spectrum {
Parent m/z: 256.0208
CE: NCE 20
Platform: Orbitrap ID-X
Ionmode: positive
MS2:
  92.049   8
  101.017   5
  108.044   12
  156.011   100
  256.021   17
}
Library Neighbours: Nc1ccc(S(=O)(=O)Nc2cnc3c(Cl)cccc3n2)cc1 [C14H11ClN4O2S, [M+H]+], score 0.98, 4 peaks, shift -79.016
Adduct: [M+H]+
Formula: C9H9N3O2S2
Fragments: 156.011 C6H6NO2S+, 101.017 C3H5N2S+, 92.049 C6H6N+
Smiles: Nc1ccc(S(=O)(=O)Nc2nccs2)cc1
Name: sulfathiazole
